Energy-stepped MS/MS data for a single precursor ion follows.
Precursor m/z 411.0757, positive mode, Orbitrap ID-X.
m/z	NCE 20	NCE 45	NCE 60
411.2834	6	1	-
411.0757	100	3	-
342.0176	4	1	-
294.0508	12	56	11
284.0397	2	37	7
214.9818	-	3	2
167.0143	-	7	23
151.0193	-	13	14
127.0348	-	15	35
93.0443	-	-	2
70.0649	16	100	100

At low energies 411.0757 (C17H17F2N4O2S2+) dominates the spectrum; 70.0649 (C4H8N+) does so at high energies.
1. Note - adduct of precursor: [M+H]+
2. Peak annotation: 284.0397 C10H12N4O2S2+; 127.0348 C7H5F2+; 70.0649 C4H8N+
3. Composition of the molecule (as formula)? C17H16F2N4O2S2
4. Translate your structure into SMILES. O=S(=O)(c1cccn2c(SCc3cc(F)cc(F)c3)nnc12)N1CCCC1
5. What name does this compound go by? 1-[(3-{[(3,5-DIFLUOROPHENYL)METHYL]SULFANYL}-[1,2,4]TRIAZOLO[4,3-A]PYRIDIN-8-YL)SULFONYL]PYRROLIDINE
